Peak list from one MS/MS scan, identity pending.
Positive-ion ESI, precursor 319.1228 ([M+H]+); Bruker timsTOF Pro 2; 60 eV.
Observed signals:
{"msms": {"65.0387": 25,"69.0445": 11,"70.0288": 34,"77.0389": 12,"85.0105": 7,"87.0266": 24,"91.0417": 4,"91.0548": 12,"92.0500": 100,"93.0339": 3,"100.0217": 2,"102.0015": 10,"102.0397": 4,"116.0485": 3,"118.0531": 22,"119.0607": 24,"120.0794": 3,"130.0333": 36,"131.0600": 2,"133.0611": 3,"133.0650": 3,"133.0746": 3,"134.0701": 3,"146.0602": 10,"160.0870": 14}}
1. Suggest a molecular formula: C15H18N4O2S
2. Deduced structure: CC1NC(C(=O)N2CCSCC2)=NN(c2ccccc2)C1=O
